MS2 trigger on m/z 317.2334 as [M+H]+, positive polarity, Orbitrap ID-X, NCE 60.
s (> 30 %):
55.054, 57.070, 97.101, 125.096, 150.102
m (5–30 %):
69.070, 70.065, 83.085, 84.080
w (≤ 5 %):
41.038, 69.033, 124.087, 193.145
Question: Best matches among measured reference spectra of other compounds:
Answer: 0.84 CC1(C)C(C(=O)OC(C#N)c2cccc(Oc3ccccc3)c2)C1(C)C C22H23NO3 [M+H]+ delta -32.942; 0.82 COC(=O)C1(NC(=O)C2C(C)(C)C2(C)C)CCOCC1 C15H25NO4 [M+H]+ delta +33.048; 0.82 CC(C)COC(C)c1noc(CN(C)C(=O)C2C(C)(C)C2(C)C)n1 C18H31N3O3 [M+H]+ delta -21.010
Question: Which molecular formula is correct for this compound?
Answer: C18H28N4O
Question: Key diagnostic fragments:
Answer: 57.070 = butyl cation
Question: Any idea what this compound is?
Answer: 4,6-dimethyl-2-[4-(2,2,3,3-tetramethylcyclopropanecarbonyl)piperazin-1-yl]pyrimidine
Question: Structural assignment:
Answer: Cc1cc(C)nc(N2CCN(C(=O)C3C(C)(C)C3(C)C)CC2)n1
